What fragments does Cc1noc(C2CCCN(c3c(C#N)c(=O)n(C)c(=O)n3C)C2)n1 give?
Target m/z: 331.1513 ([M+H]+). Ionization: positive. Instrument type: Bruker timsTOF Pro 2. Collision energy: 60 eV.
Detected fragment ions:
107.0251 999 C5H3N2O+
82.0296 558 C4H4NO+
79.0306 312 C4H3N2+
83.0253 177 C3H3N2O+
193.0730 171 C8H9N4O2+
181.0729 130 C7H9N4O2+
81.0457 123 C4H5N2+
82.0661 121 C5H8N+
136.0530 121 C6H6N3O+
111.0555 120 C5H7N2O+
119.0611 107 C7H7N2+
109.0415 94 C5H5N2O+
110.0599 91 C6H8NO+
96.0452 78 C5H6NO+
104.0488 78
80.0508 75 C5H6N+
Collision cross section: 169.6
